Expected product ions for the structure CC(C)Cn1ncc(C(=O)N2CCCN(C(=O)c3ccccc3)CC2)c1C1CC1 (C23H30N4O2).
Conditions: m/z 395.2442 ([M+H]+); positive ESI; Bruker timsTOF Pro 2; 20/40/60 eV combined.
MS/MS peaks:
strong (>30%): 191.119 [C11H15N2O+]
medium (5-30%): 80.050 [C5H6N+] 107.061 [C6H7N2+] 135.056 [C7H7N2O+] 163.124 [C10H15N2+] 395.245 [C23H31N4O2+]
CCS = 199.5
